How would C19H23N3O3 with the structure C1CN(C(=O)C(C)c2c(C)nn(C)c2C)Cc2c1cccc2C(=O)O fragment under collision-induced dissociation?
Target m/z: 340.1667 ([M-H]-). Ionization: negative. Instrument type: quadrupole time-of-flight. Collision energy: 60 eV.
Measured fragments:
Tall [above 30% of base peak]: 103.055 133.041 148.065. Medium [5-30%]: 116.050 130.066 135.094 147.057 163.087.
CCS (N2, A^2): 188.6
